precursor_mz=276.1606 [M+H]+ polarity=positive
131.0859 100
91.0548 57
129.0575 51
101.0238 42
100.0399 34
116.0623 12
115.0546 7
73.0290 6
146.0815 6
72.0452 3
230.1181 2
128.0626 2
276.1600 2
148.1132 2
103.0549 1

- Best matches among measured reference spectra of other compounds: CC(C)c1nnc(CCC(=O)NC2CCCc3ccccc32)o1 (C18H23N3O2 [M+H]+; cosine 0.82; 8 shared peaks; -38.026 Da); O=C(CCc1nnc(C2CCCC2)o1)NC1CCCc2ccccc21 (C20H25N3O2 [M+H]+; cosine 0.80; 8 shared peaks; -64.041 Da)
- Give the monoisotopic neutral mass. 275.1521
- Neutral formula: C16H21NO3
- What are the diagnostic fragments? 91.0548 = benzyl/tropylium
- Structure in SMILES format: CCOC(=O)CCC(=O)NC1(C)Cc2ccccc2C1
- Compound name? ethyl 3-[(2-methyl-2,3-dihydro-1H-inden-2-yl)carbamoyl]propanoate
- Which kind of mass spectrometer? Bruker timsTOF Pro 2
- Energy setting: 20/40/60 eV combined
